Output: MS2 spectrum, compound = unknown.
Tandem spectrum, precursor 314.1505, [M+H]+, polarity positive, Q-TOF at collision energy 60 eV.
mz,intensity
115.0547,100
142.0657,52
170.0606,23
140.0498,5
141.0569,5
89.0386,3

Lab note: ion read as [M+H]+, so M = 314.1505 - 1.0073 = 313.1432 Da.
35 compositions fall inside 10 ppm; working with C17H19N3O3 (+1.9 ppm; RDBE 10).
Peak-by-peak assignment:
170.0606 C11H8NO+, loss of C6H12N2O2
142.0657 C10H8N+, loss of C7H12N2O3
141.0569 C7H9O3+, loss of C10H11N3
140.0498 C10H6N+, loss of C7H14N2O3
Possible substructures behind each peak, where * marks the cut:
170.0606 *C(=O)c1cccc2ccc(C)nc12
142.0657 *c1cccc2ccc(C)nc12
140.0498 *c1cccc2ccc(C)nc12
The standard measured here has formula C17H19N3O3 and structure O(C)C1CC(C(N)=O)N(C(=O)c2cccc3ccc(C)nc23)C1.
